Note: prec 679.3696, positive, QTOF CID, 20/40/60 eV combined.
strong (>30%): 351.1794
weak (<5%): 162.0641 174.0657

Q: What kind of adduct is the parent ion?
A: [2M+Na]+
Q: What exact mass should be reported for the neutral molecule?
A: 328.1899
Q: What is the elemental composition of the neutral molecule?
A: C18H24N4O2
Q: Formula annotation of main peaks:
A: 351.1794 C18H24N4NaO2+
Q: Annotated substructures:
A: amide; aniline nitrogen; benzene ring; piperazine; imidazole
Q: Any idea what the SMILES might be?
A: CCOc1ccccc1N1CCN(C(=O)c2c[nH]c(CC)n2)CC1
